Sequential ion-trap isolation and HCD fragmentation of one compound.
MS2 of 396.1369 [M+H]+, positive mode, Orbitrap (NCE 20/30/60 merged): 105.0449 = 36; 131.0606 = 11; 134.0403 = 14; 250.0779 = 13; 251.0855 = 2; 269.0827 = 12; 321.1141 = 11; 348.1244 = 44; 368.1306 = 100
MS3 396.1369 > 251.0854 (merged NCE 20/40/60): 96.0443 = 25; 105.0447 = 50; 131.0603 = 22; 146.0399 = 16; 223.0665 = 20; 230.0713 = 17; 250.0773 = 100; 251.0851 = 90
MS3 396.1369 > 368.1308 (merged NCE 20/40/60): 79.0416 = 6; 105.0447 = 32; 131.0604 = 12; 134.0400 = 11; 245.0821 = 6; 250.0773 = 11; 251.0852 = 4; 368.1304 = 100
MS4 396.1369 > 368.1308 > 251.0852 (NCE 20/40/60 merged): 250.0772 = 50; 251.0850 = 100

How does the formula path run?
C22H15FN7+ -(N2)-> C22H15FN5+
1. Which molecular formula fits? C22H14FN7
2. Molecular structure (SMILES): Fc1ccccc1-c1nc(-c2cccnc2)ncc1-c1nnnn1-c1ccccc1
